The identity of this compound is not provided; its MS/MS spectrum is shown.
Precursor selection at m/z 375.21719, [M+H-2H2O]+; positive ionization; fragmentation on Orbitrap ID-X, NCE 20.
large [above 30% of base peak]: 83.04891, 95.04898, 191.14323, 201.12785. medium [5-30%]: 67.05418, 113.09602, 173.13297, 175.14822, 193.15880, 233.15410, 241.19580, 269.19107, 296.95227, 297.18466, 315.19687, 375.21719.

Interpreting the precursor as [M+H-2H2O]+ gives M = 375.21719 + 35.0139, i.e. 410.2310 Da.
For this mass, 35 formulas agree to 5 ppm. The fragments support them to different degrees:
C13H28F2N10O3 -0.8 ppm, 94%
C22H34O7 +1.4 ppm, 97%
C20H31FN4O4 -4.6 ppm, 92%
In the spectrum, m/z 233.15410 is attributed to C15H21O2+ from C22H34O7, which C13H28F2N10O3 cannot reproduce.
Given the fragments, C22H34O7 is the most plausible formula (+1.4 ppm; RDBE 6).
Identify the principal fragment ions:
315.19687 C20H27O3+, loss of acetic acid (C2H4O2)
233.15410 C15H21O2+, loss of C7H10O3
201.12785 C14H17O+, loss of C8H14O4
191.14323 C13H19O+, loss of C9H12O4
113.09602 C7H13O+, loss of C15H18O4
95.04898 C6H7O+, loss of C16H24O4
83.04891 C5H7O+, loss of C17H24O4
Which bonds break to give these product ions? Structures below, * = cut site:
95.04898 *C(=O)CC(*)(C)C=C
83.04891 *CC(C)(C=C)O*
Taken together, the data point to forskolin (C22H34O7; C=CC1(C)CC(=O)C2(O)C(C)(O1)C(OC(C)=O)C(O)C1C(C)(C)CCC(O)C12C).
Note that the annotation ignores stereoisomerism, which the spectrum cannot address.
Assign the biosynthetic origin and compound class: Terpenoids; Diterpenoids; Labdane diterpenoids
